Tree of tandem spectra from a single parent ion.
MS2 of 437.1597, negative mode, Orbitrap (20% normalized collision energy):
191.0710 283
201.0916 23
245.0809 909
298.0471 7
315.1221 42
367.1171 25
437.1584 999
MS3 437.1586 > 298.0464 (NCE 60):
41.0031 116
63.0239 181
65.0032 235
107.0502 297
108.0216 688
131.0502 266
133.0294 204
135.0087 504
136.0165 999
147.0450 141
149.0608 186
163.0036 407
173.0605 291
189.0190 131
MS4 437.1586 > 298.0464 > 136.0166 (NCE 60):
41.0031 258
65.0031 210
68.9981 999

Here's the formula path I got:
C25H25O7- -(C9H15O)-> C16H10O6-
1. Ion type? [M-H]-
2. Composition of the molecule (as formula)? C25H26O7
3. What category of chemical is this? Phenylpropanoids and polyketides > Flavonoids > Flavones
4. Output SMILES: C=C(C)C(O)Cc1c(O)cc(O)c2c(=O)c(CC=C(C)C)c(-c3ccc(O)cc3O)oc12
